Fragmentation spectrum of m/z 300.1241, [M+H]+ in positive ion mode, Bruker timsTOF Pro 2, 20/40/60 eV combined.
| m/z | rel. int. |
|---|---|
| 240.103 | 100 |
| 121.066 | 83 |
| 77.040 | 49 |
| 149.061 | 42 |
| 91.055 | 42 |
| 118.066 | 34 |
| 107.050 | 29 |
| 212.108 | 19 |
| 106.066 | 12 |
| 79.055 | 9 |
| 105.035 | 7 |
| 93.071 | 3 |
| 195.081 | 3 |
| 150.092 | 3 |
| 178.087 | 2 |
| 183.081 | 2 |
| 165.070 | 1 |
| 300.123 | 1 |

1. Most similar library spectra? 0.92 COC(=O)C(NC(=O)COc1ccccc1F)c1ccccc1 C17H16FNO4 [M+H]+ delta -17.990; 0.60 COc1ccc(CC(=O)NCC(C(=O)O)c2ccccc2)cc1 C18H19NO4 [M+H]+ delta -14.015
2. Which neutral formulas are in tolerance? C10H14F5N5 (-0.4 ppm), C17H17NO4 (+3.6 ppm), C7H16ClF2N9 (-5.7 ppm), C14H21NO4S (-7.7 ppm); 31 CHNOPSFCl formulas within 10 ppm
3. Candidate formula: C17H17NO4
4. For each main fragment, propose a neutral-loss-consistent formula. 240.103 C15H14NO2+, 121.066 C8H9O+, 77.040 C6H5+
5. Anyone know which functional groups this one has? ester; amide; methoxy; benzene ring
6. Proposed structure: COC(=O)C(NC(=O)COc1ccccc1)c1ccccc1
